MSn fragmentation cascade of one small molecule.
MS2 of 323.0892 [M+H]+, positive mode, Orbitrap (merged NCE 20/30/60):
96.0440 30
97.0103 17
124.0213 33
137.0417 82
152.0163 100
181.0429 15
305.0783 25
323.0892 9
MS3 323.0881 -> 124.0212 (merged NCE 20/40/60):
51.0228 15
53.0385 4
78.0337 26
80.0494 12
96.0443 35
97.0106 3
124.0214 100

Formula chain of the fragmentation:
C15H19N2O2S2+ -(C9H13NO2S)-> C6H6NS+
What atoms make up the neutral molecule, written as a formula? C15H18N2O2S2
SMILES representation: CSc1ncccc1C(=O)NCC(C)(O)Cc1ccsc1
Name: N-{2-hydroxy-2-[(thiophen-3-yl)methyl]propyl}-2-(methylsulfanyl)pyridine-3-carboxamide
